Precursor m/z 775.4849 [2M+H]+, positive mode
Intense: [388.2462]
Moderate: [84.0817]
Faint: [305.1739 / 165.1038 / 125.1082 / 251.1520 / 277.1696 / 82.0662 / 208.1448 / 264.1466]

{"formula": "C19H29N7O2", "fragments": "388.2462 C19H30N7O2+, 165.1038 C9H13N2O+, 84.0817 C5H10N+", "diagnostic_ions": "84.0817 = tetrahydropyridinium (piperidine type)", "smiles": "Cc1c(C(=O)NC(C)c2nc(C3CCCCC3)no2)nnn1C1CCNCC1", "instrument": "Bruker timsTOF Pro 2", "collision_energy": "20/40/60 eV combined", "ccs": "287.5"}
